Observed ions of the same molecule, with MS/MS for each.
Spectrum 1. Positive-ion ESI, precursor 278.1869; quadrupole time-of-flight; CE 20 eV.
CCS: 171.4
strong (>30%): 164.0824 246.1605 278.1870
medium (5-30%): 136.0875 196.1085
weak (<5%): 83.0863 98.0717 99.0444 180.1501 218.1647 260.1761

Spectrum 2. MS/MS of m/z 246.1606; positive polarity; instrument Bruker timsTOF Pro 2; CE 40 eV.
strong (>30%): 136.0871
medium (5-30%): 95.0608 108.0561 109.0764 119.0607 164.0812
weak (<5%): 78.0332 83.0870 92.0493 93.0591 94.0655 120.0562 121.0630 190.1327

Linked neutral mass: 277.1796 from 278.1869 as [M+H]+; 277.1795 from 246.1606 as [M+H-CH3OH]+
Elemental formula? C15H23N3O2
Assigned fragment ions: from the [M+H]+ precursor, 246.1605 C14H20N3O+, 196.1085 C9H14N3O2+, 180.1501 C10H18N3+, 164.0824 C8H10N3O+, 136.0875 C7H10N3+
Which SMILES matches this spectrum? COC1CC1C(=O)Nc1cc(C)n(C2CCCCC2)n1
